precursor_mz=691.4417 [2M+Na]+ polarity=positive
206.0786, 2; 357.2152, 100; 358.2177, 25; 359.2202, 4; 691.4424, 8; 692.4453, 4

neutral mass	334.2256
formula	C19H30N2O3
rdbe	6
smiles	COC(=O)C1(CNC(=O)N2CC3CC4CC(C3)CC2C4)CCCC1
instrument	Bruker timsTOF Pro 2
collision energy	stepped 20/40/60 eV
ccs	272.8
